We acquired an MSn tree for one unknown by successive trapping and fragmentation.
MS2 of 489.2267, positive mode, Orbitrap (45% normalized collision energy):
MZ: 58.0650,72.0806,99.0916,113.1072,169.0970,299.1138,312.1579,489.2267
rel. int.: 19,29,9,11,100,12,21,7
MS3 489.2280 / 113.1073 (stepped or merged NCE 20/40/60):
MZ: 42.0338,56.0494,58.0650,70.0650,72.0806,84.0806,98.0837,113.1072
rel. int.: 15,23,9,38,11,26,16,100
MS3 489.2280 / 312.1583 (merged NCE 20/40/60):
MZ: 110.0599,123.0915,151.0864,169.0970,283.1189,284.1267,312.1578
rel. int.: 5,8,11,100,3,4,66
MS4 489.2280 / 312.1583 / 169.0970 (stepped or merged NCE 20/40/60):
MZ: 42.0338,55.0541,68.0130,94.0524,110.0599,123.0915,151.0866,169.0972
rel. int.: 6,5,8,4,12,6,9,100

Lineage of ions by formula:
C23H33N6O4S+, minus C17H20N4O4S gives C6H13N2+
Q: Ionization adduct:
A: [M+H]+
Q: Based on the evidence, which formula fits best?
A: C23H32N6O4S
Q: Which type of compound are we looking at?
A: Benzene and substituted derivatives / Benzenesulfonamides
Q: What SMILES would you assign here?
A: CCCc1nc(C)c2c(=O)nc(-c3cc(S(=O)(=O)N4CCN(CC)CC4)ccc3OCC)[nH]n12
